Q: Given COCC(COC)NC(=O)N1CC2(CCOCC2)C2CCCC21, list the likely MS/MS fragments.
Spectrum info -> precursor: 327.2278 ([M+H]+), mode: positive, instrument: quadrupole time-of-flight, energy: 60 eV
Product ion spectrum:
```text
77.039,0.47 <C6H5+>
79.055,0.91 <C6H7+>
81.070,0.30 <C6H9+>
83.050,0.24 <C5H7O+>
91.055,0.94 <C7H7+>
93.071,1.00 <C7H9+>
95.086,0.19 <C7H11+>
105.071,0.62 <C8H9+>
107.086,0.33 <C8H11+>
108.082,0.10 <C7H10N+>
117.071,0.16 <C9H9+>
119.087,0.25 <C9H11+>
121.102,0.60 <C9H13+>
131.082,0.17 <C5H11N2O2+>
133.102,0.18 <C10H13+>
134.098,0.10 <C9H12N+>
136.113,0.14 <C9H14N+>
143.082,0.17 <C6H11N2O2+>
151.113,0.17 <C10H15O+>
164.108,0.10 <C10H14NO+>
```
Ion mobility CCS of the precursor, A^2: 178.5
